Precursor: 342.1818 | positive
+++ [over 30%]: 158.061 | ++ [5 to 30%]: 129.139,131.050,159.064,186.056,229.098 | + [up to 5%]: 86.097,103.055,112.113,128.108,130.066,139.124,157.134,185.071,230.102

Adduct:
[M+H]+
Formulas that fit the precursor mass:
C11H25ClFN7O2 (+0.9 ppm), C19H23N3O3 (+1.7 ppm), C14H23F4N3O2 (+5.5 ppm); 40 CHNOPSFCl formulas within 10 ppm
What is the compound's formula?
C19H23N3O3
Major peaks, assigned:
229.098 C13H13N2O2+, 186.056 C11H8NO2+, 158.061 C10H8NO+, 157.134 C8H17N2O+, 129.139 C7H17N2+
Groups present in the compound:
amide; lactam; benzene ring; pyridine; piperazine
Structure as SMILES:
CC(C)CC1C(=O)NCCN1C(=O)Cc1cc2ccccc2c(=O)[nH]1
Which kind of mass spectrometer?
Bruker timsTOF Pro 2
CE:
40 eV
CCS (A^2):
183.7
